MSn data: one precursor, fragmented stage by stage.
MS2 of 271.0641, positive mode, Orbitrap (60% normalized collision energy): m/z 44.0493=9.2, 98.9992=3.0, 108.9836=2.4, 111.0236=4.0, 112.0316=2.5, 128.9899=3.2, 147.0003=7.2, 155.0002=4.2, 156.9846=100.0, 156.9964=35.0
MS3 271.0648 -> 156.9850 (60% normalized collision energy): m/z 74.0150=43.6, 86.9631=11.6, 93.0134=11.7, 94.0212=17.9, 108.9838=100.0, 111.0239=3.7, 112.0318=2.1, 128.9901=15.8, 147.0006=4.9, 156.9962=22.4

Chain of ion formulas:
C12H13ClFN2O2+ -(C5H10N2O)-> C7H3ClFO+
Adduct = [M+H]+
Formula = C12H12ClFN2O2
Smiles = O=C1CN(C(=O)c2cccc(F)c2Cl)CCCN1
